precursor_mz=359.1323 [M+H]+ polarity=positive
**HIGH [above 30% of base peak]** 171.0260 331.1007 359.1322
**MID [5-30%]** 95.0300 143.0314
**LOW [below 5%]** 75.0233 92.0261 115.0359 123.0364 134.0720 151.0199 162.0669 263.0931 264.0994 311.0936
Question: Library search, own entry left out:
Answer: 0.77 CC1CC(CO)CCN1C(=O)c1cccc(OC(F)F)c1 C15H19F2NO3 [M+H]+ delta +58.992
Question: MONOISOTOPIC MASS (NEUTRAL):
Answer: 358.1241
Question: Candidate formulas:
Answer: C13H28ClN2O3PS (+1.0 ppm), C22H24Cl2 (-1.3 ppm), C18H16F2N4O2 (+2.5 ppm), C15H26ClF2O3P (-7.2 ppm), C11H21F3N6S2 (+8.1 ppm); 93 CHNOPSFCl formulas within 10 ppm
Question: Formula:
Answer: C18H16F2N4O2
Question: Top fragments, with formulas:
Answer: 331.1007 C16H13F2N4O2+; 263.0931 C15H11N4O+; 171.0260 C8H5F2O2+; 143.0314 C7H5F2O+; 115.0359 C6H5F2+
Question: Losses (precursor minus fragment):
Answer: C2H4 (ethylene) to 331.1007
Question: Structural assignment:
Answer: O=C(Nc1ccc2nnc(C3CCC3)n2c1)c1cccc(OC(F)F)c1
Question: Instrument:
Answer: Bruker timsTOF Pro 2
Question: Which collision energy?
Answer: stepped 20/40/60 eV
Question: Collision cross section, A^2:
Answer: 189.0
